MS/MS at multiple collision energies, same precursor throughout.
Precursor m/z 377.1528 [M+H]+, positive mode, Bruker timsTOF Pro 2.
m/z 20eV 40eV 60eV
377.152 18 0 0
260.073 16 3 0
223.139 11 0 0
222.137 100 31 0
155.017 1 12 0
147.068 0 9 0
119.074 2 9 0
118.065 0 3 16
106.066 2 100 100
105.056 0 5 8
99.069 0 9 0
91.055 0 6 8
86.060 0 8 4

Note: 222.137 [C12H18N2O2+] is the top peak at low CE, replaced by 106.066 [C7H8N+] once the energy is high.
Q: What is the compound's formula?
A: C19H24N2O4S
Q: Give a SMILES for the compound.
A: C(CC(=O)NC(C)CO)N(c1ccccc1)S(=O)(=O)c1ccc(C)cc1
